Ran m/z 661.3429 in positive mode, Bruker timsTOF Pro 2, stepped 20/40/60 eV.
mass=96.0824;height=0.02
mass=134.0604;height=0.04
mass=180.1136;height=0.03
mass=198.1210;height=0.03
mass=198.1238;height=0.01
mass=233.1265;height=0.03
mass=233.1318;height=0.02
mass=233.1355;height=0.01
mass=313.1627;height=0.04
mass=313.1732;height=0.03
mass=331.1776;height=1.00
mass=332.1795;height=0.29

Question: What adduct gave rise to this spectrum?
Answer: [2M+H]+
Question: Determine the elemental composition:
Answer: C17H22N4O3
Question: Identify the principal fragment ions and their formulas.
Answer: 331.1776 C17H23N4O3+, 180.1136 C9H14N3O+, 134.0604 C8H8NO+
Question: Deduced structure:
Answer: O=C(Cc1ccc(C)nc1)N1CCCC(O)(Cc2nc(C)no2)C1
